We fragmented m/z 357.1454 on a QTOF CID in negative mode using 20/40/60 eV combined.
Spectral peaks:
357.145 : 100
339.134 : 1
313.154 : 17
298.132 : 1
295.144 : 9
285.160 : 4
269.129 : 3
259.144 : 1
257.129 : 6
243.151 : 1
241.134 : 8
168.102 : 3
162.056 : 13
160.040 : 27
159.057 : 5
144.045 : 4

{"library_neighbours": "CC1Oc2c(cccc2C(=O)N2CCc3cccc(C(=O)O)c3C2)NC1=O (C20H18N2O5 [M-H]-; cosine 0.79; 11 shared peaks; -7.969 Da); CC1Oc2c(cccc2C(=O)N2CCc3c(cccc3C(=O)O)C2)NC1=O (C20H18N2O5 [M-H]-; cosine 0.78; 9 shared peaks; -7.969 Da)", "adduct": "[M-H]-", "candidate_formulas": "C19H22N2O5 (-0.5 ppm), C19H28ClFOS (-1.9 ppm), C12H25ClF2N6S (+2.4 ppm), C10H21F3N8OS (+4.4 ppm); 75 CHNOPSFCl formulas within 10 ppm", "formula": "C19H22N2O5", "fragments": "313.154 C18H21N2O3-; 162.056 C9H8NO2-; 160.040 C9H6NO2-", "neutral_losses": "CO2 (carbon dioxide) to 313.154", "smiles": "CC1Oc2c(cccc2C(=O)N2C(C(=O)O)CC3CCCCC32)NC1=O", "name": "1-(2-methyl-3-oxo-3,4-dihydro-2H-1,4-benzoxazine-8-carbonyl)-octahydro-1H-indole-2-carboxylic acid"}
